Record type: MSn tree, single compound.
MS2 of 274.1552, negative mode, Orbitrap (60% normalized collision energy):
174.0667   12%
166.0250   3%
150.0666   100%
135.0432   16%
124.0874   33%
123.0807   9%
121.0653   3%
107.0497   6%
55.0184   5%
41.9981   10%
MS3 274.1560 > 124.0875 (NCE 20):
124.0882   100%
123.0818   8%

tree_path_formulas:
C15H20N3O2- -(C9H10O2)-> C6H10N3-
- Name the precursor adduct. [M-H]-
- Formula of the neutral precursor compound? C15H21N3O2
- Proposed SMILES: CCc1[nH]nc(NC(=O)c2cc(C(C)C)oc2C)c1C
